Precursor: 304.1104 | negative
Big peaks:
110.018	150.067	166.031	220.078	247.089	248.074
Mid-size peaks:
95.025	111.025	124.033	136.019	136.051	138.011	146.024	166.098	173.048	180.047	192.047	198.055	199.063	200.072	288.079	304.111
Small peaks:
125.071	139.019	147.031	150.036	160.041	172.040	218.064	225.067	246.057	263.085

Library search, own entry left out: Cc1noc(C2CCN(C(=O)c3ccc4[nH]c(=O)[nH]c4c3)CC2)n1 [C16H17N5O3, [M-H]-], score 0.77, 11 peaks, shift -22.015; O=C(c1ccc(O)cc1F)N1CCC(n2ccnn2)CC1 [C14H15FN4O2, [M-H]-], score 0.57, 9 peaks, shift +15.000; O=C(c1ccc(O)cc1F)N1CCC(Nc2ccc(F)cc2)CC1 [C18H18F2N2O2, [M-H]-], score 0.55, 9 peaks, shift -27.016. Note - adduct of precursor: [M-H]-. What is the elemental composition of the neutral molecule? C15H16FN3O3. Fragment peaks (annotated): 220.078 C12H11FNO2-, 166.031 C8H5FNO2-, 150.067 C7H8N3O-. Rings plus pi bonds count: 9. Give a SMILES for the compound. c1(C)noc(C2CCN(C(=O)c3ccc(O)cc3F)CC2)n1. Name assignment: 3-fluoro-4-[4-(3-methyl-1,2,4-oxadiazol-5-yl)piperidine-1-carbonyl]phenol. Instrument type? Bruker timsTOF Pro 2. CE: 40 eV. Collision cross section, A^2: 177.4.
